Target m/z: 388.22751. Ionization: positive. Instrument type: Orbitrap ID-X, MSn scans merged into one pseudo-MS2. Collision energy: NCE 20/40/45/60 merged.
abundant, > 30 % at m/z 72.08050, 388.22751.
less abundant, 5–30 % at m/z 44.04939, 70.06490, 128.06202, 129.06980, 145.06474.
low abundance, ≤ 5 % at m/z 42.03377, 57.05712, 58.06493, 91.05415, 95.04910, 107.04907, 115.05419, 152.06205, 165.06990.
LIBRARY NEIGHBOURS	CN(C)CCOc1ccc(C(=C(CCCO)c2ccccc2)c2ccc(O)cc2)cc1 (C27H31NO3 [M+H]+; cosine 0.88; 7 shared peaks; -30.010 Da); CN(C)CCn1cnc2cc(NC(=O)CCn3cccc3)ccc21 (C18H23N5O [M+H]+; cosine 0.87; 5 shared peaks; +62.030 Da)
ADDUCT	[M+H]+
NEUTRAL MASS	387.2198
FORMULA	C26H29NO2
FRAGMENTS	129.06980 C10H9+; 128.06202 C10H8+; 72.08050 C4H10N+; 70.06490 C4H8N+; 44.04939 C2H6N+
CLASS	Stilbenes
NP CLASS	Shikimates and Phenylpropanoids / Flavonoids / Chalcones
SMILES	CCC(=C(c1ccc(O)cc1)c1ccc(OCCN(C)C)cc1)c1ccccc1
NAME	4-Hydroxytamoxifen
